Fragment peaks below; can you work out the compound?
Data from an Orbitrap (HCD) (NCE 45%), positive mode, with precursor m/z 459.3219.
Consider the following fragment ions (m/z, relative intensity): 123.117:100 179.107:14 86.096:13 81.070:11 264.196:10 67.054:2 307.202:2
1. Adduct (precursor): [M+H]+
2. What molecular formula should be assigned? C27H42N2O4
3. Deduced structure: CC12CCC(C(=O)NCCCCCNC(=O)C34CCC(C)(C(=O)C3)C4(C)C)(CC1=O)C2(C)C
